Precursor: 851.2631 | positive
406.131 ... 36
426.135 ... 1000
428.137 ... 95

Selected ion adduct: [2M+H]+. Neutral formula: C21H22F3NO3S. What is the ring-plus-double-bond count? 10. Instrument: Bruker timsTOF Pro 2. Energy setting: 20 eV. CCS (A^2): 276.1.
